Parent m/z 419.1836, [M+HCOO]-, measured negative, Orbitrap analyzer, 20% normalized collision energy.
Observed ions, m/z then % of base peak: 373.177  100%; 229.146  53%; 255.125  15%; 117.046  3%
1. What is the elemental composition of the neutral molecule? C21H22N6O
2. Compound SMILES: CN1CCC(NC(=O)Nc2ccc(C#N)cc2)CC1c1nc2ccccc2[nH]1
3. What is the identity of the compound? Glasdegib
